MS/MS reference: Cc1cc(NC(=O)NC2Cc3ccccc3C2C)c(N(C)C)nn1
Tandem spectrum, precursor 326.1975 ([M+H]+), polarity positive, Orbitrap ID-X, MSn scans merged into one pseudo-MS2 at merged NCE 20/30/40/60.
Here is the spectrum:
69.0447 11
82.0526 13
83.0604 4
93.0447 10
110.0713 10
135.0666 4
136.0507 5
137.0823 4
138.0901 18
151.0979 8
153.1135 100
179.0929 42
